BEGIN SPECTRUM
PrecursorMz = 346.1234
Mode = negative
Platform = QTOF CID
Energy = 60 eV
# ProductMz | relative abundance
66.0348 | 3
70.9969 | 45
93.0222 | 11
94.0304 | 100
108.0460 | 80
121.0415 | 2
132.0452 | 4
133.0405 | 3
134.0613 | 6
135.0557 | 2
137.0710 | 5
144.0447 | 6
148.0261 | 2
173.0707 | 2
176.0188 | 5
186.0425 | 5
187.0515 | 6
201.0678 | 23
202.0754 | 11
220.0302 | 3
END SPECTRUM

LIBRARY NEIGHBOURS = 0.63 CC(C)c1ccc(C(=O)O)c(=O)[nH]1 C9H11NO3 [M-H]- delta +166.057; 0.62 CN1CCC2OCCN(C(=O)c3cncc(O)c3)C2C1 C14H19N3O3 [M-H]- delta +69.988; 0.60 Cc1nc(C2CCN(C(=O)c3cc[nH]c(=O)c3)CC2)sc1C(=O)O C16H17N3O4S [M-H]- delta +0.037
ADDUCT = [M-H]-
NEUTRAL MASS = 347.1304
CANDIDATE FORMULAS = C17H21N3O3S (+0.9 ppm), C17H19ClFN5 (-1.8 ppm), C11H27Cl2N5OS (-1.9 ppm), C16H26ClNO3S (-4.4 ppm), C13H20F2N5O2P (-4.6 ppm); 70 CHNOPSFCl formulas within 10 ppm
FORMULA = C17H21N3O3S
SMILES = Cc1nc(C2CCCOC2)sc1C(=O)N(C)Cc1cccc(=O)[nH]1
